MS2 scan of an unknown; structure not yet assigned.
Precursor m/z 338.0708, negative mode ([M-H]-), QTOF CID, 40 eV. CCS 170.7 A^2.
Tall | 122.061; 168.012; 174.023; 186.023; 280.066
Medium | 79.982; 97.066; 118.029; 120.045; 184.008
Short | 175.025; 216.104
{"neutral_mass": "339.0777", "precursor_ion": "C15H16NO6S-", "fragments": "280.066 C13H14NO4S-; 186.023 C7H8NO3S-; 174.023 C6H8NO3S-; 168.012 C7H6NO2S-; 122.061 C7H8NO-", "formula": "C15H17NO6S", "rdbe": "8", "groups": "carboxylic acid; sulfonamide; benzene ring; furan", "smiles": "c1(C)cc(S(=O)(=O)NCc2cccc(OCC(=O)O)c2)c(C)o1"}
